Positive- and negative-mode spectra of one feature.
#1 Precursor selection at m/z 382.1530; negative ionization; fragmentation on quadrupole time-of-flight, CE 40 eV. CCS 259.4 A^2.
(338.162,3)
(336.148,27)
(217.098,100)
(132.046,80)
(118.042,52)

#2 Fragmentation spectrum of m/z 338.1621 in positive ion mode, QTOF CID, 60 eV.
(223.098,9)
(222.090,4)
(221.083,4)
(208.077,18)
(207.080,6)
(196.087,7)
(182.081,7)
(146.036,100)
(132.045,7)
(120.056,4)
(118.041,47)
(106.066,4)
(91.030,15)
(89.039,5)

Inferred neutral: 337.1548 from 382.1530 as [M+HCOO]-, 337.1548 from 338.1621 as [M+H]+
1. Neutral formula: C18H19N5O2
2. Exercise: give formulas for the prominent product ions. from the [M+H]+ precursor, 223.098 C13H11N4+; 146.036 C7H4N3O+; 132.045 C8H6NO+; 118.041 C6H4N3+; 89.039 C7H5+
3. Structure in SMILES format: Cc1ccc(NC(=O)c2cn3cccnc3n2)cc1C(=O)NC(C)C
